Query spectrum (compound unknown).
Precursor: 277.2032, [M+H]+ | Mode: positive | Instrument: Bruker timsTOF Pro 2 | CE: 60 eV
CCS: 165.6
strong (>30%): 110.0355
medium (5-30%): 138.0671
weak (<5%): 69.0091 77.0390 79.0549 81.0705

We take [M+H]+, so the intact neutral weighs 277.2032 - 1.0073 = 276.1959 Da.
Got 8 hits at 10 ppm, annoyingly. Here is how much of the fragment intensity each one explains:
C12H25FN4O2 -0.8 ppm, 97%
C13H29N2O2P -2.7 ppm, 95%
C15H24N4O +3.3 ppm, 100%
C14H29ClN2O -3.3 ppm, 93%
C8H21FN10 +8.9 ppm, 5%
The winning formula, C15H24N4O, shows a +3.3 ppm deviation and RDBE 6.
Major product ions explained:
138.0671 C6H8N3O+, loss of C9H17N
110.0355 C4H4N3O+, loss of C11H21N
81.0705 C6H9+, loss of C9H16N4O
Identified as CCn1nc(C)c(C(=O)N2CCC(C)C3(CCC3)C2)n1 (molecular formula C15H24N4O).
